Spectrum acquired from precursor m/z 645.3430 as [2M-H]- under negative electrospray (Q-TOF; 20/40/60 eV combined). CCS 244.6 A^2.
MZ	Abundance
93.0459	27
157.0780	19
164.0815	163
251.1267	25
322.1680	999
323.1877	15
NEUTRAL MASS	323.1746
FORMULA	C18H21N5O
FRAGMENTS	322.1680 C18H20N5O-; 164.0815 C8H10N3O-
SMILES	CCNC(=O)c1ccc(NCCCc2nc3ccccc3[nH]2)nc1
